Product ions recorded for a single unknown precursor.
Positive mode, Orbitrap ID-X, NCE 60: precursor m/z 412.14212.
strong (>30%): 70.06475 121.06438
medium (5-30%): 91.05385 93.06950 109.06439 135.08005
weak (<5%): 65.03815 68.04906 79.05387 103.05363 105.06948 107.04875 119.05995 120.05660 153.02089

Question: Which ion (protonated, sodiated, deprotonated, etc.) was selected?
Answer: [M+H]+
Question: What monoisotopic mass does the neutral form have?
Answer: 411.1350
Question: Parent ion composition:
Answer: C22H23ClN3O3+
Question: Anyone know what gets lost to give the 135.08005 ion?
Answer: C13H12ClN3O2
Question: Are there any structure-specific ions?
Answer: 91.05385 = benzyl/tropylium; 70.06475 = pyrrolinium (proline/pyrrolidine immonium)
Question: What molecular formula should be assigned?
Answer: C22H22ClN3O3
Question: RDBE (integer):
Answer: 13
Question: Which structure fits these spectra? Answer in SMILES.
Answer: COc1ccccc1CCC(=O)N1CCCC1c1nc(-c2cccc(Cl)c2)no1
Question: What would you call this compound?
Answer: 1-{2-[3-(3-CHLOROPHENYL)-1,2,4-OXADIAZOL-5-YL]PYRROLIDIN-1-YL}-3-(2-METHOXYPHENYL)PROPAN-1-ONE
